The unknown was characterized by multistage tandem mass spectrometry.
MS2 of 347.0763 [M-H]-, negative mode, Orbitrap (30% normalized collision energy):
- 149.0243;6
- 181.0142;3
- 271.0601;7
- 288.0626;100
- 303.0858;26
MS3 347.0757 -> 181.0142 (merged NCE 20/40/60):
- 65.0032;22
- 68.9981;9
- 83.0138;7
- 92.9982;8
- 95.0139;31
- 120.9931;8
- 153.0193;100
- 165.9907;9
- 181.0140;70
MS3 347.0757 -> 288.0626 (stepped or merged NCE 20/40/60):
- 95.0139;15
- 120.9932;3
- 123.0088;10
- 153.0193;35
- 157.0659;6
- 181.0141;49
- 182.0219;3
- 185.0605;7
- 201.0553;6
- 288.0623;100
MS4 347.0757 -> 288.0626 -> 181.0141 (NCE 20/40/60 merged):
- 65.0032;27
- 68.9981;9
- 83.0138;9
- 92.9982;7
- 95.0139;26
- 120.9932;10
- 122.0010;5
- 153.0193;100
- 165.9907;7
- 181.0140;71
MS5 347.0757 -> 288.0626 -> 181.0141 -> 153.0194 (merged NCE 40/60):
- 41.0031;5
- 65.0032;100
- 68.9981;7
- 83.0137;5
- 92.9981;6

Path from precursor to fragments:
C17H15O8- -(C9H10O3)-> C8H5O5-
C17H15O8- -(C2H3O2)-> C15H12O6- -(C7H7O)-> C8H5O5- -(CO)-> C7H5O4-
- Empirical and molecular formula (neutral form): C17H16O8
- Connectivity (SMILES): COC(=O)c1cc(OC)cc(O)c1Oc1cc(C)cc(O)c1C(=O)O
